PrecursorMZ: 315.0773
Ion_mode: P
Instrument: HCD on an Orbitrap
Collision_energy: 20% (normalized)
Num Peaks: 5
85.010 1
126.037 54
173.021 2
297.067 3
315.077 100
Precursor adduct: [M+H]+. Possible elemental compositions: C14H13F3N2OS (-0.1 ppm), C11H12ClFN6O2 (+1.9 ppm), C17H15O4P (-2.5 ppm), C9H17ClFN4O3P (-3.4 ppm); 37 CHNOPSFCl formulas within 5 ppm. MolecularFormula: C14H13F3N2OS. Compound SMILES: Cc1nc(CCNC(=O)c2ccc(C(F)(F)F)cc2)cs1. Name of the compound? N-[2-(2-methyl-1,3-thiazol-4-yl)ethyl]-4-(trifluoromethyl)benzamide.
